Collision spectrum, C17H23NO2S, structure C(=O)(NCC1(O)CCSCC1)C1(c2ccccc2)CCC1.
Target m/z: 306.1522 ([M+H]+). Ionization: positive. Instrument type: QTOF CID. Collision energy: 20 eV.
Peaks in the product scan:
intense: [131.086 288.142]
moderate: [113.042]
faint: [103.054 306.150]
